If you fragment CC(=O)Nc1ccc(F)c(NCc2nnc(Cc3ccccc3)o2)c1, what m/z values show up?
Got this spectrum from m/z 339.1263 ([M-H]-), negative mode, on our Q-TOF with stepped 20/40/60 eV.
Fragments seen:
dominant (>30%): [125.0513 [C6H6FN2-]	167.0626 [C8H8FN2O-]]
intermediate (5-30%): [116.0502 [C8H6N-]	137.0514 [C7H6FN2-]	179.0629 [C9H8FN2O-]	339.1271 [C18H16FN4O2-]]
minor (<5%): [151.0314 [C7H4FN2O-]]
